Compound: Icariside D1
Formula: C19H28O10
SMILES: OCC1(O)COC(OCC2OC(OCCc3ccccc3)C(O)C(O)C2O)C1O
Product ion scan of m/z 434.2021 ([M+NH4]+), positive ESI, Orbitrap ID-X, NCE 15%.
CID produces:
dominant: 115.0386 [C5H7O3+]; 133.0492 [C5H9O4+]; 145.0493 [C6H9O4+]; 285.1337 [C14H21O6+]
intermediate: 295.1027 [C11H19O9+]; 259.0811 [C11H15O7+]; 150.0758; 163.0599 [C6H11O5+]; 97.0281 [C5H5O2+]; 255.1225 [C13H19O5+]; 85.0280 [C4H5O2+]; 434.2029; 127.0387 [C6H7O3+]; 219.1014 [C13H15O3+]; 87.0436 [C4H7O2+]; 201.0908 [C13H13O2+]; 241.0707 [C11H13O6+]
minor: 302.1602; 277.0930; 189.0904 [C12H13O2+]
